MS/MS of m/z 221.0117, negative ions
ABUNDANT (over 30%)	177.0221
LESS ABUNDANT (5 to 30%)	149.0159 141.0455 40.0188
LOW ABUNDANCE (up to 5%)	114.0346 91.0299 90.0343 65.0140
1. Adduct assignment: [M-H]-
2. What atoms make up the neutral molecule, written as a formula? C10H7ClN2O2
3. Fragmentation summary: 177.0221 C9H6ClN2-; 141.0455 C9H5N2-; 65.0140 C3HN2-
4. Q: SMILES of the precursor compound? O=C(O)c1cn[nH]c1-c1ccc(Cl)cc1
5. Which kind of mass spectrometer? Orbitrap ID-X
6. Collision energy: 60% (normalized)
